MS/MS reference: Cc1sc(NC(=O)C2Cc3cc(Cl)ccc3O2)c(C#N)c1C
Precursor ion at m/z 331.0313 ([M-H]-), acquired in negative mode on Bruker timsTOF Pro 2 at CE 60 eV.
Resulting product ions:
**S [30-100%]** 124.0228 [C6H6NS-] 153.0110 [C8H6ClO-]
**M [5-30%]** 117.0345 [C8H5O-] 150.9947 [C8H4ClO-]
CCS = 182.1
